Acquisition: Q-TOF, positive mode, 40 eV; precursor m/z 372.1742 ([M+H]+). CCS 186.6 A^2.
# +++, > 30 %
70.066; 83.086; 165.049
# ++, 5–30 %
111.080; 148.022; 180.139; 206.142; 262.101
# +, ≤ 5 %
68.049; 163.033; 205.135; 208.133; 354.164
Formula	C20H25N3O2S
Smiles	O=C(NCc1nc2ccccc2s1)C1CCCN1C(=O)C1CCCCC1
